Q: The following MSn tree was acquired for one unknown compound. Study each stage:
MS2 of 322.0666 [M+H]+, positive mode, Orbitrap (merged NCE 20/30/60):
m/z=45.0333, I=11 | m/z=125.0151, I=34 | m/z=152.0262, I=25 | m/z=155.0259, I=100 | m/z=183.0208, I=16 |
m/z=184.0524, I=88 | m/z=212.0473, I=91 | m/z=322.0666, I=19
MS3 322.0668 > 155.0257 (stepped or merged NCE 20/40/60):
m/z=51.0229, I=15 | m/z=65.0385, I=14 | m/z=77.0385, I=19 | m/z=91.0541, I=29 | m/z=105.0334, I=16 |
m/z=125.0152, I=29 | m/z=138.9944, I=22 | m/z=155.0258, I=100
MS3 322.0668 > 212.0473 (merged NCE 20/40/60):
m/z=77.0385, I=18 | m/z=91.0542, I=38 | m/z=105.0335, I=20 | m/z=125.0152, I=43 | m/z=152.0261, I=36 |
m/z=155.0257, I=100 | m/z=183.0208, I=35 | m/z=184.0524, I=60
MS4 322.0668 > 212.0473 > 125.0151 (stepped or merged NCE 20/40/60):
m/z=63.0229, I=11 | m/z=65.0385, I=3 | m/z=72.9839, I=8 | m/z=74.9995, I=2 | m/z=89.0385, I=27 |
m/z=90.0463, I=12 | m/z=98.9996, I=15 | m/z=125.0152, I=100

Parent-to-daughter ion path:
C16H17ClNO2S+ -(C8H9NOS)-> C8H8ClO+
C16H17ClNO2S+ -(C6H6S)-> C10H11ClNO2+ -(C3H5NO2)-> C7H6Cl+
{"formula": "C16H16ClNO2S", "class": "Organic acids and derivatives > Carboxylic acids and derivatives > Amino acids, peptides, and analogues", "smiles": "COC(=O)C(c1ccccc1Cl)N1CCc2ccsc2C1"}
